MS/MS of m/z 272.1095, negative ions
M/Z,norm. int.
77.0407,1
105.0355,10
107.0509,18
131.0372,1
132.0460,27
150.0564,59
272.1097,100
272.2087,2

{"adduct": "[M-H]-", "neutral_mass": "273.1165", "formula": "C16H16FNO2", "fragments": "150.0564 C8H8NO2-, 132.0460 C8H6NO-", "rdbe": "9", "smiles": "Cc1ccc(O)c(C(=O)NCCc2ccc(F)cc2)c1", "instrument": "Bruker timsTOF Pro 2", "collision_energy": "20/40/60 eV combined", "ccs": "167.1"}
